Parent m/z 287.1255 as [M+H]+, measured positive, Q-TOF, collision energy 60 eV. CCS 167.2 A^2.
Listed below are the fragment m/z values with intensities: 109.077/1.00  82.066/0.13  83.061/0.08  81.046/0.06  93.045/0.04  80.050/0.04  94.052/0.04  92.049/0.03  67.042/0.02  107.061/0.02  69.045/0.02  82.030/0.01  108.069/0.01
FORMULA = C13H14N6O2
SMILES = o1nc(-c2cnc(OC)cn2)nc1C(C)c1cnn(C)c1
